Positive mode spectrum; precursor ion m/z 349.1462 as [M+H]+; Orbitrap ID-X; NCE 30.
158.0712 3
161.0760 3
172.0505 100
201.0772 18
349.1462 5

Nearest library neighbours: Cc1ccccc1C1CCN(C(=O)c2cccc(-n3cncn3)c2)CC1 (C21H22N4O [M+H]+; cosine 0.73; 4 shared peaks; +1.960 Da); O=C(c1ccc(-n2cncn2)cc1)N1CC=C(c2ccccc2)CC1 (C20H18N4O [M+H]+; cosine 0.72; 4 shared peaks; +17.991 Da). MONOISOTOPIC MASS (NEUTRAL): 348.1386. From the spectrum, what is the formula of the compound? C20H17FN4O. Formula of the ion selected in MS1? C20H18FN4O+. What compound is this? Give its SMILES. O=C(c1ccc(-n2cncn2)cc1)N1CC=C(c2ccc(F)cc2)CC1.
